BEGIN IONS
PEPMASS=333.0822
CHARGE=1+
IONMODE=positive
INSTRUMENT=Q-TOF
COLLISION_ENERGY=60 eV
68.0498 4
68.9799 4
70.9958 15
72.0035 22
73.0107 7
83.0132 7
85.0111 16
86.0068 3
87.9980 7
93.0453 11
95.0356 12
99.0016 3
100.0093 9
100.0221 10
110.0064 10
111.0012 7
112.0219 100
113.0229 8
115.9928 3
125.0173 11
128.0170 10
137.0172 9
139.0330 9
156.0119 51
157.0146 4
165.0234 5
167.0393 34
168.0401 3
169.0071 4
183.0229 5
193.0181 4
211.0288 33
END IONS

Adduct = [M+H]+
Formula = C15H13FN4O2S
Fragments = 193.0181 C7H5N4OS+, 165.0234 C6H5N4S+, 128.0170 C5H6NOS+, 110.0064 C5H4NS+, 100.0221 C4H6NS+
Smiles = [nH]1cnnc1-c1nc(C)c(C(=O)OC(C)c2cccc(F)c2)s1
Name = 1-(3-fluorophenyl)ethyl 4-methyl-2-(4H-1,2,4-triazol-3-yl)-1,3-thiazole-5-carboxylate
